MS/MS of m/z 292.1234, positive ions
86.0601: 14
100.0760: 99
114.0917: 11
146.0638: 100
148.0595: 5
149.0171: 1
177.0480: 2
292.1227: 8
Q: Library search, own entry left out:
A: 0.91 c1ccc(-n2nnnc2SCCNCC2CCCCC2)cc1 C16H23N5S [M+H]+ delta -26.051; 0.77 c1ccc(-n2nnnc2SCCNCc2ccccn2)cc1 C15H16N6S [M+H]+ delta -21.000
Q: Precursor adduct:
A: [M+H]+
Q: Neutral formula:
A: C13H17N5OS
Q: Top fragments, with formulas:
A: 146.0638 C6H12NOS+; 100.0760 C5H10NO+; 86.0601 C4H8NO+
Q: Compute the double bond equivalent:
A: 8
Q: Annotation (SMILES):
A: c1ccc(-n2nnnc2SCCN2CCOCC2)cc1
Q: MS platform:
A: Bruker timsTOF Pro 2
Q: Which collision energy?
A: 20 eV
Q: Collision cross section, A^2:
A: 164.9
